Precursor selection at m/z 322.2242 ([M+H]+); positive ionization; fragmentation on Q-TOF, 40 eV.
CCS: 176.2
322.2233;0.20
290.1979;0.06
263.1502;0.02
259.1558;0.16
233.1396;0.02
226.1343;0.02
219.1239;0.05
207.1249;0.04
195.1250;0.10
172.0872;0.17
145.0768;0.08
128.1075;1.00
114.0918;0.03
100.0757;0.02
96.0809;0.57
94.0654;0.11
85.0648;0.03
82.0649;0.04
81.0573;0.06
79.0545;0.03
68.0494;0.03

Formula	C16H27N5O2
Fragments	172.0872 C10H10N3+, 128.1075 C7H14NO+, 96.0809 C6H10N+
Smiles	COC1CC(CN(C)c2cc(N3CCOCC3)ncn2)N(C)C1
Name	N-{[(2S,4S)-4-methoxy-1-methylpyrrolidin-2-yl]methyl}-N-methyl-6-(morpholin-4-yl)pyrimidin-4-amine
